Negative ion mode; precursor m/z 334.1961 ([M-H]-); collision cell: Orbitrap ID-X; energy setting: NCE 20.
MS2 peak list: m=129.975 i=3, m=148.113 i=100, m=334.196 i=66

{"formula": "C18H29N3OS", "smiles": "C(CCC)c1ccc(NC(=S)NCCCN2CCOCC2)cc1"}
